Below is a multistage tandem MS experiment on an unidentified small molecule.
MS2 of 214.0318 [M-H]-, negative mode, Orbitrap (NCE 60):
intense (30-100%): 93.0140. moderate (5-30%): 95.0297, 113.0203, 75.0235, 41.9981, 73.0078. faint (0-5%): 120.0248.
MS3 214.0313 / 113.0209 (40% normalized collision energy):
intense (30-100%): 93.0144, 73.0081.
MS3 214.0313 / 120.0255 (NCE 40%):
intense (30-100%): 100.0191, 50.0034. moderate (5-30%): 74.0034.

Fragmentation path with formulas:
C9H6F2NO3-, minus C3H3NO3 gives C6H3F2-
C9H6F2NO3-, minus C2H3FO3 gives C7H3FN-
- Top-ranked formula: C9H7F2NO3
- Propose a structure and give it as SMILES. O=C(O)CNC(=O)c1ccc(F)cc1F
